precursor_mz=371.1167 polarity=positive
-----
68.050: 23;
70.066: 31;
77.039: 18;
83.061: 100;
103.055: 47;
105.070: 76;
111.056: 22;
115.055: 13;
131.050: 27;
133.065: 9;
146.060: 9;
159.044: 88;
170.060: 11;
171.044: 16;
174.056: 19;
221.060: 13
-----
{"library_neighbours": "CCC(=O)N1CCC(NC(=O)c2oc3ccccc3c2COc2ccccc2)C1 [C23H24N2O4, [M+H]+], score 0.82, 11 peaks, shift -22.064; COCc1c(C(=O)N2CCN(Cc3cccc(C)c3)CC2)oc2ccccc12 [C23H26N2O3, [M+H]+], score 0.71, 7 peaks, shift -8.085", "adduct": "[M+H]+", "candidate_formulas": "C17H26Cl2F2S (-1.6 ppm), C20H19ClN2O3 (+2.7 ppm), C12H20ClF5N2O3 (+3.1 ppm), C26H14N2O (-3.2 ppm); 126 CHNOPSFCl formulas within 10 ppm", "formula": "C20H19ClN2O3", "diagnostic_ions": "77.039 = phenyl, 70.066 = pyrrolinium (proline/pyrrolidine immonium)", "smiles": "O=C(NC1CCNC1)c1oc2ccccc2c1COc1ccccc1Cl", "instrument": "Bruker timsTOF Pro 2", "collision_energy": "60 eV", "ccs": "188.3"}
